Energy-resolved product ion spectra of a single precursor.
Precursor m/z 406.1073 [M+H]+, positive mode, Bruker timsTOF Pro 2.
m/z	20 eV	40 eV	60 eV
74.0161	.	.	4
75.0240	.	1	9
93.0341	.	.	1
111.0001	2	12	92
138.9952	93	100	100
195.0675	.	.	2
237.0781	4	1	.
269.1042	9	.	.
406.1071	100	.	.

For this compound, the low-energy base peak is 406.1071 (C21H17ClN5O2+) and the high-energy base peak is 138.9952 (C7H4ClO+).
FORMULA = C21H16ClN5O2
SMILES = COCCn1c(NC(=O)c2ccccc2Cl)c(C#N)c2nc3ccccc3nc21
